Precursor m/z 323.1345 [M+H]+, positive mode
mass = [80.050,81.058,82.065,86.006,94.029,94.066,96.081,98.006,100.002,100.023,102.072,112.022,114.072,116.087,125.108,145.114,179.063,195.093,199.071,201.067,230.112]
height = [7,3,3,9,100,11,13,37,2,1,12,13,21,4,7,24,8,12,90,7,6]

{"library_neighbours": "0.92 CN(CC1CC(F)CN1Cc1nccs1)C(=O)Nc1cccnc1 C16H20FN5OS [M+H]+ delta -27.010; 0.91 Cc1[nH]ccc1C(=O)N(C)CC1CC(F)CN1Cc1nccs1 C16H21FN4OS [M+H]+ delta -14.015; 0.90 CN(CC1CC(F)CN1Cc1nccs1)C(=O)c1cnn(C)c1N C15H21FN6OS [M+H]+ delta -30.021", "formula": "C15H19FN4OS", "fragments": "199.071 C9H12FN2S+; 145.114 C7H14FN2+; 114.072 C6H9FN+; 98.006 C4H4NS+; 94.029 C5H4NO+", "name": "N-{[(2S,4S)-4-fluoro-1-[(1,3-thiazol-2-yl)methyl]pyrrolidin-2-yl]methyl}-N-methyl-1H-pyrrole-3-carboxamide", "smiles": "CN(CC1CC(F)CN1Cc1nccs1)C(=O)c1cc[nH]c1", "instrument": "Bruker timsTOF Pro 2", "collision_energy": "40 eV", "ccs": "169.0"}
